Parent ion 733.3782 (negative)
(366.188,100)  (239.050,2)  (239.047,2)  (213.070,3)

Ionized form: [2M-H]-
Calc. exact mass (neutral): 367.1930
Formula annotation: C18H29N3O3S
Annotated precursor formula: C36H57N6O6S2-
Please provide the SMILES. N(C(=O)NC1CCC(C)(C)CC1)C(C)c1cccc(S(=O)(=O)NC)c1
Which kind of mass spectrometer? Bruker timsTOF Pro 2
CE: 40 eV
Collision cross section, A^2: 266.5
